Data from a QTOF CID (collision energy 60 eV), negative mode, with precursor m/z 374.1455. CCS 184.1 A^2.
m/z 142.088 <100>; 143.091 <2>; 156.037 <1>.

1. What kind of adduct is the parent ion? [M-H]-
2. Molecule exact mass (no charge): 375.1518
3. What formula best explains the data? C15H20F3N5O3
4. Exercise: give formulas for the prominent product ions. 142.088 C7H12NO2-
5. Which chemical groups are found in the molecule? carboxylic acid; urea; piperidine; pyrimidine; trifluoromethyl
6. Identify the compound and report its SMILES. CC1CC(C(=O)O)CN(C(=O)NCCNc2nccc(C(F)(F)F)n2)C1
7. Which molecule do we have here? 5-methyl-1-[(2-{[4-(trifluoromethyl)pyrimidin-2-yl]amino}ethyl)carbamoyl]piperidine-3-carboxylic acid
